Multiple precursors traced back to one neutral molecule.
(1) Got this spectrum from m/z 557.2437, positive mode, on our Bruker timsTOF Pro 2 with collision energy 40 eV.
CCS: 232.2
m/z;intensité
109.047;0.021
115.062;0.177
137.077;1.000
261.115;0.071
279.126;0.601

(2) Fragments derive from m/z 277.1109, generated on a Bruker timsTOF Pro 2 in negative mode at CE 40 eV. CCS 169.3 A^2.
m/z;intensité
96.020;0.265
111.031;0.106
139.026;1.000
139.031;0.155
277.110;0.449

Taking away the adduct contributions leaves 278.1182 from 557.2437 as [2M+H]+, 278.1182 from 277.1109 as [M-H]-.
Formula: C13H15FN4O2
What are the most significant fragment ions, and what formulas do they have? from the [M-H]- precursor, 139.026 C4H3N4O2-, 111.031 C3H3N4O-, 96.020 C3H2N3O-
Structural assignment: CC(C)(C(=O)NCc1n[nH]c(=O)[nH]1)c1ccc(F)cc1
